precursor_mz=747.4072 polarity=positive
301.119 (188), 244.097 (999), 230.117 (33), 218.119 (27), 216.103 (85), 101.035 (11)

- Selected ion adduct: [2M+H]+
- What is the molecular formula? C20H27N3O4
- Inferred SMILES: CCOc1cc2c(c3[nH]c(C(=O)NCC(=O)NC(C)(C)C)cc13)OC(C)C2
- Instrument: Bruker timsTOF Pro 2
- CE: 60 eV
- CCS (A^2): 275.1
